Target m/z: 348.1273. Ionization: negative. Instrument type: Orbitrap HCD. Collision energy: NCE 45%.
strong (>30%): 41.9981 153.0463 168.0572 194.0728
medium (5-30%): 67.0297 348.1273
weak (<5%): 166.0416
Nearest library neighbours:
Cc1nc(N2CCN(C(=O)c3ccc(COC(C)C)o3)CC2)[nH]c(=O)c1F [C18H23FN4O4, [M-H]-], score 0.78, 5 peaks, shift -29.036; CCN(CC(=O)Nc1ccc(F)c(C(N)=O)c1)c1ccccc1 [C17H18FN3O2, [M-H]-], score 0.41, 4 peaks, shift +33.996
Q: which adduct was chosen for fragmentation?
[M-H]-
What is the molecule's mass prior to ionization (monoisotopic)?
349.1350
Empirical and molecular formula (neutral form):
C16H17F2N5O2
Annotate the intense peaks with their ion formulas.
41.9981 CNO-
Substructure-indicative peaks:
41.9981 = cyanate
SMILES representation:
Cc1cc(C(=O)N2CCN(c3nc(C)c(F)c(=O)[nH]3)CC2)ncc1F
Name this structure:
5-fluoro-2-[4-(5-fluoro-4-methylpyridine-2-carbonyl)piperazin-1-yl]-6-methyl-3,4-dihydropyrimidin-4-one
